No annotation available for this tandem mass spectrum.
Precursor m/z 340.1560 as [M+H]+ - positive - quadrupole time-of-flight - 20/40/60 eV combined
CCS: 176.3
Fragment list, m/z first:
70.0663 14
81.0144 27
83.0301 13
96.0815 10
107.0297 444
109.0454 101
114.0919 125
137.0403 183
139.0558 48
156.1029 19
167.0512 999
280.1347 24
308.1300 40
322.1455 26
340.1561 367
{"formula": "C17H22FNO5", "smiles": "C(=O)(O)CCN(CC1CCCO1)C(=O)c1ccc(F)c(COC)c1"}
